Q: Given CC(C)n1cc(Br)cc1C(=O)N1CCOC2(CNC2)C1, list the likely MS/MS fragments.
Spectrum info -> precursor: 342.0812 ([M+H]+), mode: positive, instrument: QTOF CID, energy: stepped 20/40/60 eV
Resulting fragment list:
Strong | 143.9446 [C4H3BrN+]	171.9395 [C5H3BrNO+]	213.9865 [C8H9BrNO+]	342.0813 [C14H21BrN3O2+]
Medium | 200.0073	257.0286 [C10H14BrN2O+]
Weak | 313.0553 [C13H18BrN2O2+]
